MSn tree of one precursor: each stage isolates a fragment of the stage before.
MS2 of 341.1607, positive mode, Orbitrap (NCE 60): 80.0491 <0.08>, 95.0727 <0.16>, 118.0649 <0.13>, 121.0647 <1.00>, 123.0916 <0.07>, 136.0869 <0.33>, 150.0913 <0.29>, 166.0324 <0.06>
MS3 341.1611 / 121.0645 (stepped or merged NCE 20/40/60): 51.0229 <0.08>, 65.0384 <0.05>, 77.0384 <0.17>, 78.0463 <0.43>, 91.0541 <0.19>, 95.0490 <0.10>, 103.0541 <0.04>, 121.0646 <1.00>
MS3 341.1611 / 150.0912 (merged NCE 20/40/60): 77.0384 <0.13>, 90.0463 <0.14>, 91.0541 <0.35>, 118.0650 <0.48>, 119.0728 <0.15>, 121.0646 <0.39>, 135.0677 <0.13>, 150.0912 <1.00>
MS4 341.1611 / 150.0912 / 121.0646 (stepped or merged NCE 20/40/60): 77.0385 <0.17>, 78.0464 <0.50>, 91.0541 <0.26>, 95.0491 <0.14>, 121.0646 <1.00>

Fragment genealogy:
C18H21N4O3+, minus C10H12N4O2 gives C8H9O+
C18H21N4O3+, minus C9H9N3O2 gives C9H12NO+, minus CH3N gives C8H9O+
How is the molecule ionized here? [M+H]+
Best-fit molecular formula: C18H20N4O3
Assigned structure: CCn1cccc1-c1noc(CNC(=O)Cc2ccc(OC)cc2)n1
